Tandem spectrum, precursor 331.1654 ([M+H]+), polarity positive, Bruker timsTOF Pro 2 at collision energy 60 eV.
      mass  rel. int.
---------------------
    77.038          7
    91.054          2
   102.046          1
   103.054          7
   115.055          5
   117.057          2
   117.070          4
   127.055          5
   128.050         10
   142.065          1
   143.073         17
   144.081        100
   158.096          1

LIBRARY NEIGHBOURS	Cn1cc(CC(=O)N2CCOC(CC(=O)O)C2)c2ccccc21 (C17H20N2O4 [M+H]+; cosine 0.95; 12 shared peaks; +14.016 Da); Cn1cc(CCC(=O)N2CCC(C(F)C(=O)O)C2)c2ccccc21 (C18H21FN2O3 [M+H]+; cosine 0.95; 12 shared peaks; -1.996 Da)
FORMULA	C18H22N2O4
FRAGMENTS	144.081 C10H10N+, 143.073 C10H9N+, 128.050 C9H6N+, 115.055 C9H7+, 77.038 C6H5+
DIAGNOSTIC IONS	77.038 = phenyl
SMILES	Cn1cc(CC(=O)N(CC(=O)O)C2CCOCC2)c2ccccc21
NAME	2-[2-(1-methyl-1H-indol-3-yl)-N-(oxan-4-yl)acetamido]acetic acid
